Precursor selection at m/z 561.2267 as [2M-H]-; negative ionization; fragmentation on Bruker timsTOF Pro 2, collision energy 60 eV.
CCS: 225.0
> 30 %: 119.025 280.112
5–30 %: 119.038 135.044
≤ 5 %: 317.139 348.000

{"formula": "C16H15N3O2", "rdbe": "11", "smiles": "N#Cc1ccc(N2CCOC(c3cccc(O)c3)C2)cn1", "name": "5-[2-(3-hydroxyphenyl)morpholin-4-yl]pyridine-2-carbonitrile"}
